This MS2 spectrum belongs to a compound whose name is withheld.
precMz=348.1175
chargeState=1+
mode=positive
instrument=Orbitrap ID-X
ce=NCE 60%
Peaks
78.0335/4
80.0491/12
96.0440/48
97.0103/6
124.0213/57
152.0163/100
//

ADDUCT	[M+H]+
FORMULA	C17H18FN3O2S
SMILES	S(C)c1ncccc1C(=O)N1CCC(COc2ccc(F)cn2)C1
